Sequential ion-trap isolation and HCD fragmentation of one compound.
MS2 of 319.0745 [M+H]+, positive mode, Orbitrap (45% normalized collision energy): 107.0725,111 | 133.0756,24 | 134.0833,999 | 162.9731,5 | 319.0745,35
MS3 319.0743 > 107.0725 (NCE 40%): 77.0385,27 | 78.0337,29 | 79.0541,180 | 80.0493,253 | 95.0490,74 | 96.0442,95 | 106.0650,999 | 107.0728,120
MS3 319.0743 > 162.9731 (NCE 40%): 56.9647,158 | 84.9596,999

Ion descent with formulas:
C15H15N2O4S+ -(C8H6NO4S)-> C7H9N+
C15H15N2O4S+ -(C8H14NO2)-> C7HNO2S+
Molecular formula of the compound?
C15H14N2O4S
Annotation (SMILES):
O=S(=O)(Nc1cnc2c(c1)CCC2)c1cccc2c1OCO2
